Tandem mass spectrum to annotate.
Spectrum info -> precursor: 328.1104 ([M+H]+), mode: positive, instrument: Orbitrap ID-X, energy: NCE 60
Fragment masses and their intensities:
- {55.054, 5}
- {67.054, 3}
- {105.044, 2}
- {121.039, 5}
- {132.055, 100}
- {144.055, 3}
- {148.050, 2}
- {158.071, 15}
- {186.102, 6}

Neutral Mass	327.1041
Fragments	186.102 C11H12N3+; 158.071 C9H8N3+; 132.055 C7H6N3+; 55.054 C4H7+
Formula	C17H17N3O2S
Smiles	N#Cc1cccc(N2CCC(S(=O)(=O)c3ccccc3)CC2)n1
